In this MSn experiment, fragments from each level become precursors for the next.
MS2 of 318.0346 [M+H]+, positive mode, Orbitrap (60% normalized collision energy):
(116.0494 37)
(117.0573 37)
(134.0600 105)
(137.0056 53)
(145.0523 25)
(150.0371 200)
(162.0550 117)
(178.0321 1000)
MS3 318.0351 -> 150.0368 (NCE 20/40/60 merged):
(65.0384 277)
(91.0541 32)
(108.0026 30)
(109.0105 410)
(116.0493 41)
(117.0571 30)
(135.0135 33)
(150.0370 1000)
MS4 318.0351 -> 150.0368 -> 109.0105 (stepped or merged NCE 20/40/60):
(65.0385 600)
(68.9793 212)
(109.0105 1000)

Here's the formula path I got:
C16H13ClNO2S+ -(C8H5ClO2)-> C8H8NS+ -(C2H3N)-> C6H5S+
Suggest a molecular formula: C16H12ClNO2S
Annotation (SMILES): Cn1c(=O)c(Sc2ccc(Cl)cc2)c(O)c2ccccc21
Identify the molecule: 3-[(4-chlorophenyl)sulfanyl]-4-hydroxy-1-methyl-2(1H)-quinolinone
